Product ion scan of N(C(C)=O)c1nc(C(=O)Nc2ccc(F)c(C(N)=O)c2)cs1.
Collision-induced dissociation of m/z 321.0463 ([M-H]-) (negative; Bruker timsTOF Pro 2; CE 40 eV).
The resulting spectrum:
70.982=7 71.991=9 81.975=8[C3NS-] 82.029=3 83.024=43 99.001=98[C3H3N2S-] 107.024=38 114.003=5 135.036=4[C7H4FN2-] 141.013=100[C5H5N2OS-] 153.050=3 178.042=15 236.031=4[C10H7FN3OS-] 237.015=3 279.035=8[C11H8FN4O2S-]
Collision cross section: 176.6
